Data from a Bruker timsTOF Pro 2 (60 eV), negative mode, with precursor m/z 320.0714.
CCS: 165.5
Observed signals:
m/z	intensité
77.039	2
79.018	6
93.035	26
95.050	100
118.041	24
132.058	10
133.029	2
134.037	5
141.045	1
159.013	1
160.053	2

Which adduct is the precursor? [M-H]-
Q: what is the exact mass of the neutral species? 321.0783
Which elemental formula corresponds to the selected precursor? C14H14N3O4S-
Top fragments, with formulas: 132.058 C7H6N3-; 118.041 C6H4N3-; 95.050 C6H7O-; 93.035 C6H5O-; 79.018 C5H3O-
m/z 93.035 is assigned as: C6H5O-
If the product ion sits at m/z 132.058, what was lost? C7H8O4S
What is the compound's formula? C14H15N3O4S
IHD? 9
Which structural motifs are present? lactam, sulfonamide, pyridine, furan
Structure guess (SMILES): Cc1cc(S(=O)(=O)N2CCC(=O)Nc3cccnc32)c(C)o1
